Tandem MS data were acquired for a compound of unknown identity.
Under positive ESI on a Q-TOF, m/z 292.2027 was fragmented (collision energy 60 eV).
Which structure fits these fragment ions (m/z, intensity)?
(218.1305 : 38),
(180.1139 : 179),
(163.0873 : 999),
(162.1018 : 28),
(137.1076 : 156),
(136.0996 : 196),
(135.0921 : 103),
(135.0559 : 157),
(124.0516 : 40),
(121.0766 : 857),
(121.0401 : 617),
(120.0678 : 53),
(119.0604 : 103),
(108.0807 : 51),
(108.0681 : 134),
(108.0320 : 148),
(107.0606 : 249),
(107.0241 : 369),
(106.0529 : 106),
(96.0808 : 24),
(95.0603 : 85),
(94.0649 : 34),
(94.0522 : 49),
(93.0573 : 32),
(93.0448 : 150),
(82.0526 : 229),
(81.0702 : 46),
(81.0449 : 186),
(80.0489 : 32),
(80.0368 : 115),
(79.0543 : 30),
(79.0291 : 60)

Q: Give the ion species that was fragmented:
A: [M+H]+
Q: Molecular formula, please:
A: C16H25N3O2
Q: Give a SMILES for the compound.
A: CC(C)(O)C(NC(=O)c1cnc2n1CCCCC2)C1CC1
